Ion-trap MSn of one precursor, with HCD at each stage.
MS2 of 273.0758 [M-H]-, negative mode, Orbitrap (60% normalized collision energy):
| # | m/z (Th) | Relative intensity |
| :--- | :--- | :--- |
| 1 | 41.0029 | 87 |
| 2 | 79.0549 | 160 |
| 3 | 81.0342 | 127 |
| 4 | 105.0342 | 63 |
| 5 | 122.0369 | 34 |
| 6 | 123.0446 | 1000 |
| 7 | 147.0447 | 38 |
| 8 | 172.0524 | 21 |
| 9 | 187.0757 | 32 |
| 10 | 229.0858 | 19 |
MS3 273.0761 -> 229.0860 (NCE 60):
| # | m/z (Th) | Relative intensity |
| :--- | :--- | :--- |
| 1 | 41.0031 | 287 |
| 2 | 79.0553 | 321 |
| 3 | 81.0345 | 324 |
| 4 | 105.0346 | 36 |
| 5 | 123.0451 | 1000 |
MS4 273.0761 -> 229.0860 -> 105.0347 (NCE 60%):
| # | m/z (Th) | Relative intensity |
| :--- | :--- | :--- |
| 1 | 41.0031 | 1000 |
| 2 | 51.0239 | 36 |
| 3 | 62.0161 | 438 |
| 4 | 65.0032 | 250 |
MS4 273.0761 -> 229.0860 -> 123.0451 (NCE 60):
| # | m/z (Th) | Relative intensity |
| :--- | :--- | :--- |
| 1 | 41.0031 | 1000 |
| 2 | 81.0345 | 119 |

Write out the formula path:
C15H13O5- -(CO2)-> C14H13O3- -(C7H8O2)-> C7H5O-
C15H13O5- -(CO2)-> C14H13O3- -(C7H6O)-> C7H7O2-
formula	C15H14O5
class	Diphenylethers
smiles	Cc1cc(O)cc(Oc2cc(C)c(C(=O)O)c(O)c2)c1
name	10-deoxygerfelin
reported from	Aspergillus fumigatus
